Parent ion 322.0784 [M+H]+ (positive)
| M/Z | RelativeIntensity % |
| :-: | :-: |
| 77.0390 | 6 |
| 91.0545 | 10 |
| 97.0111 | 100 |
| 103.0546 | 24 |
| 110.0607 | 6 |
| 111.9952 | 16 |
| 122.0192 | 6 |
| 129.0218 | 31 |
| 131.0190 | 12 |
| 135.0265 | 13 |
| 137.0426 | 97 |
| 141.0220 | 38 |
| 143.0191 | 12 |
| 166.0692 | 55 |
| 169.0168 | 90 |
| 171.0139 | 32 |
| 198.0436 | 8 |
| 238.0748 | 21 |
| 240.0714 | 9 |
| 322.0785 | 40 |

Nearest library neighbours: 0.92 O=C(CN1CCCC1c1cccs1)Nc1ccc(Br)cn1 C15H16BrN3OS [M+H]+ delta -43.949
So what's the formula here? C15H16ClN3OS
Annotate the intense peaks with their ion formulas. 169.0168 C7H6ClN2O+; 137.0426 C8H9S+; 97.0111 C5H5S+
In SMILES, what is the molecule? O=C(CN1CCCC1c1cccs1)Nc1ccc(Cl)cn1
Instrument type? Bruker timsTOF Pro 2
CE: 20/40/60 eV combined
Collision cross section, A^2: 173.1
